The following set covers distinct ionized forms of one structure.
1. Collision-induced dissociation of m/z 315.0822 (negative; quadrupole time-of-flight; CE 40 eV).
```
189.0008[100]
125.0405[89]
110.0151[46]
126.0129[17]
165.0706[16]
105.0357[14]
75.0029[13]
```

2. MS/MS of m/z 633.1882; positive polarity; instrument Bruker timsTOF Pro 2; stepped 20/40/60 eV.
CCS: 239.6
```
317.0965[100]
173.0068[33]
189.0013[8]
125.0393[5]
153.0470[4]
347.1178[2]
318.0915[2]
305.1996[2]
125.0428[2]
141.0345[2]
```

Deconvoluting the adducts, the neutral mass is 316.0895 from 315.0822 as [M-H]-, 316.0905 from 633.1882 as [2M+H]+.
1. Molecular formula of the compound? C13H17FN2O4S
2. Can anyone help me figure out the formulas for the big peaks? from the [M-H]- precursor, 165.0706 C5H13N2O2S-, 125.0405 C7H6FO-, 110.0151 CH6N2O2S-
3. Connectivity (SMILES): COc1ccc(S(=O)(=O)NC2C(=O)NCC2(C)C)cc1F
